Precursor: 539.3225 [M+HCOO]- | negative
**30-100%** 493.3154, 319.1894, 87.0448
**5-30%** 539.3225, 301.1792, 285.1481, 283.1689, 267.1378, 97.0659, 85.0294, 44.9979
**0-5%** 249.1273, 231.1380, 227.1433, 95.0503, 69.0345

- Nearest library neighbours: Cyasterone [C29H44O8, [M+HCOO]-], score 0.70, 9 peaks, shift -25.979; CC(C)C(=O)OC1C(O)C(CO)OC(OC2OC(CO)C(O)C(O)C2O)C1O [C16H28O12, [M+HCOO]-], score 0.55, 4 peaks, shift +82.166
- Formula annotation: C28H46O7
- Annotate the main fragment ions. 493.3154 C28H45O7-, 319.1894 C19H27O4-, 87.0448 C4H7O2-
- Structural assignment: CC(C)C(C)(O)CC(O)C(C)(O)C1CCC2(O)C3=CC(=O)C4CC(O)C(O)CC4(C)C3CCC12C
- Structure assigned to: Panuosterone
- Known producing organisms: Tapinella panuoides
- Which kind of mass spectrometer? Orbitrap ID-X, MSn scans merged into one pseudo-MS2
- Collision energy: NCE 20/30/40/60 merged
